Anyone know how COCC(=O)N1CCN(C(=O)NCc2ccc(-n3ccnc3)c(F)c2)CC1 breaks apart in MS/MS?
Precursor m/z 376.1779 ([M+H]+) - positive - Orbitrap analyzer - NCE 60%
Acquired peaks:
abundant, >30%: 176.0744 [C10H9FN2+], 218.0724 [C11H9FN3O+] | less abundant, 5-30%: 125.0707 [C6H9N2O+], 148.0555, 175.0666 [C10H8FN2+] | low abundance, <5%: 45.0334 [C2H5O+], 56.0130 [C2H2NO+], 56.0493 [C3H6N+]
